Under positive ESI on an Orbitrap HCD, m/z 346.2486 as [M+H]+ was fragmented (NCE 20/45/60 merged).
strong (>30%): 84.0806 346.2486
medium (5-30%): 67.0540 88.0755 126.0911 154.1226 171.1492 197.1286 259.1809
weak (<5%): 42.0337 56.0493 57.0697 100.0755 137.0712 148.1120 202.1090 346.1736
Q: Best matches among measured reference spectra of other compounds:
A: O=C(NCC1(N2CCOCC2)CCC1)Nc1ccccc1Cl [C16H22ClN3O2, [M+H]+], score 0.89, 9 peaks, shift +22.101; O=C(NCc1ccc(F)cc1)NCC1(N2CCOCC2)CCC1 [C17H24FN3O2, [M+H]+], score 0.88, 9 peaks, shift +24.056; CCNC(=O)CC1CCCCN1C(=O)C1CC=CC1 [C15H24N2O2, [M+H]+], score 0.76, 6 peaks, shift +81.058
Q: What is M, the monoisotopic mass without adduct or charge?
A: 345.2416
Q: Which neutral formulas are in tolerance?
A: C10H29F2N9O2 (+0.3 ppm), C20H31N3O2 (-0.9 ppm), C13H28FN9O (+3.6 ppm); 7 CHNOPSFCl formulas within 5 ppm
Q: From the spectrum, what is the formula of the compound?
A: C20H31N3O2
Q: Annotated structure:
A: CC(C)(C)c1ccc(NC(=O)NCC2(N3CCOCC3)CCC2)cc1
